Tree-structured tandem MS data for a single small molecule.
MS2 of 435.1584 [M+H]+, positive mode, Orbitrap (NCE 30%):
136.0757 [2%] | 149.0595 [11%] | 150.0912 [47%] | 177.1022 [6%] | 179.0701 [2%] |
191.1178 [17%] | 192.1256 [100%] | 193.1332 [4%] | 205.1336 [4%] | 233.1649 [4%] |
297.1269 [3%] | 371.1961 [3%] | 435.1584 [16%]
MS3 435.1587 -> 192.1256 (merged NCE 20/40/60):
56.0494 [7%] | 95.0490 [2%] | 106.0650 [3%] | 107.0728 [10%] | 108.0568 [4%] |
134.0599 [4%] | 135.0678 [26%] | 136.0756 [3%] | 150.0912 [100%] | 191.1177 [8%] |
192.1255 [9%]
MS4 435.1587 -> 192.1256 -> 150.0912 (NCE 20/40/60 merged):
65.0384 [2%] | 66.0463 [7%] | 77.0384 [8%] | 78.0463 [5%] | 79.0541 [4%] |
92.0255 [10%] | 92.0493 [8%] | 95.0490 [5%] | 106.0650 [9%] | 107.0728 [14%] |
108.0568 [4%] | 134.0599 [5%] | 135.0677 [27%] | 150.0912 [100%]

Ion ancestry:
C21H27N2O6S+ -(C10H11O5S)-> C11H16N2O+ -(C2H4N)-> C9H12NO+
Question: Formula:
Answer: C21H26N2O6S
Question: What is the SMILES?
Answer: C1CN(c2cccc(OC)c2)CCN1S(=O)(=O)CCCOc1ccc2c(c1)OCO2
